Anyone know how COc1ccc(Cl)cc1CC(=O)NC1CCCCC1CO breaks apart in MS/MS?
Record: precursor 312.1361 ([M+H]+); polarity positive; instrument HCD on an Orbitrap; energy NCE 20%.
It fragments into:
abundant [> 30 %] | 95.085 [C7H11+]; 112.112 [C7H14N+]; 130.123 [C7H16NO+]; 155.026 [C8H8ClO+]; 312.136 [C16H23ClNO3+]
less abundant [5–30 %] | 200.047 [C9H11ClNO2+]; 294.125 [C16H21ClNO2+]
